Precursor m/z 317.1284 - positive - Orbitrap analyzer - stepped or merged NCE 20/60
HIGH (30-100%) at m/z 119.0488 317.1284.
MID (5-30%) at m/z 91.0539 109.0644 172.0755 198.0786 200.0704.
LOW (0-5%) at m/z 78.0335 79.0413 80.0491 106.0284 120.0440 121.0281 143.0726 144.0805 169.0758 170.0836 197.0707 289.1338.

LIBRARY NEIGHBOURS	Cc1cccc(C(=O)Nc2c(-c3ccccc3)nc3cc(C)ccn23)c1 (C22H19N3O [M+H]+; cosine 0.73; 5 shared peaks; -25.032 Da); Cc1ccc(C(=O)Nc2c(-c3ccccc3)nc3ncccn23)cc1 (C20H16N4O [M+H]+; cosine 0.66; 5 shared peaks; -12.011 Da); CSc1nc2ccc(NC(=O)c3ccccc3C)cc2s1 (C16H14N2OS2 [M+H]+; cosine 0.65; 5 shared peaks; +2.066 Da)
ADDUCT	[M+H]+
NEUTRAL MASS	316.1212
FORMULA	C20H16N2O2
FRAGMENTS	198.0786 C12H10N2O+; 119.0488 C8H7O+; 106.0284 C6H4NO+; 91.0539 C7H7+; 80.0491 C5H6N+
GROUPS	amide; ketone; benzene ring; pyridine
NAME	N-(4-isonicotinoylphenyl)-3-methylbenzamide
SMILES	Cc1cccc(C(=O)Nc2ccc(C(=O)c3ccncc3)cc2)c1
